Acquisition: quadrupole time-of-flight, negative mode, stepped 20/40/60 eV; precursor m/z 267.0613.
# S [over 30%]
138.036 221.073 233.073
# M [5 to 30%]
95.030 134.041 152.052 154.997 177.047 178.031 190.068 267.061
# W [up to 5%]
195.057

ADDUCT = [M-H]-
NEUTRAL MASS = 268.0682
PRECURSOR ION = C12H12FN2O2S-
FRAGMENTS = 233.073 C12H10FN2O2-; 221.073 C11H10FN2O2-; 178.031 C9H5FNO2-; 177.047 C9H6FN2O-; 152.052 C8H7FNO-; 138.036 C7H5FNO-; 134.041 C8H5FN-; 95.030 C6H4F-
NEUTRAL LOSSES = H2S (hydrogen sulfide) to 233.073
FORMULA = C12H13FN2O2S
RDBE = 7
GROUPS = amide, thioether, benzene ring, aryl fluoride
SMILES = C1SCC1NC(=O)CNC(=O)c1ccc(F)cc1
